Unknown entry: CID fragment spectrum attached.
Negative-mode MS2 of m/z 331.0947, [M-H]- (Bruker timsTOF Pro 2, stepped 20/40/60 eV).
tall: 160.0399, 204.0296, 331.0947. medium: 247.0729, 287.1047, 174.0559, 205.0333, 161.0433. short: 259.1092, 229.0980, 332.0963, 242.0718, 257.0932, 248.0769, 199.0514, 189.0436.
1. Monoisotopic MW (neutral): 332.1008
2. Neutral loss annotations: CO2 (carbon dioxide) to 287.1047
3. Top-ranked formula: C16H16N2O6
4. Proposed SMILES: CN1C(=O)c2ccc(C(=O)N3CCOC(CC(=O)O)C3)cc2C1=O
